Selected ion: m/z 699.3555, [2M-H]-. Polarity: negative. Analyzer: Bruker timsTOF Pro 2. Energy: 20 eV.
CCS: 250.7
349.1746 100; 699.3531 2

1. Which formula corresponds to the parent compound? C16H25F3N2O3
